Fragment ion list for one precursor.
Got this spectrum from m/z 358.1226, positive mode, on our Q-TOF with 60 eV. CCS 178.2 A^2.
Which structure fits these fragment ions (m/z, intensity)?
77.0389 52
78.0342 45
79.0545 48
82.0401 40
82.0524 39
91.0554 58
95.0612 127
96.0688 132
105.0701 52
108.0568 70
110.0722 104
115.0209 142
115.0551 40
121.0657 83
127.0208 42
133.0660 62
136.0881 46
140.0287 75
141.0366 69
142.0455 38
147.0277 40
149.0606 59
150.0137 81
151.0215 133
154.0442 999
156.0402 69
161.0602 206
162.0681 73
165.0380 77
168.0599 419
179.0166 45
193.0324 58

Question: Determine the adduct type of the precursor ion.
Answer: [M+H]+
Question: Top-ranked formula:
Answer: C18H19N3O3S
Question: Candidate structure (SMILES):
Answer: c1(=O)cc(CSc2nnc(C3CC3)n2CC)c2ccc(O)c(C)c2o1
Question: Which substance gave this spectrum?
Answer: 4-{[(5-cyclopropyl-4-ethyl-4H-1,2,4-triazol-3-yl)sulfanyl]methyl}-7-hydroxy-8-methyl-2H-chromen-2-one
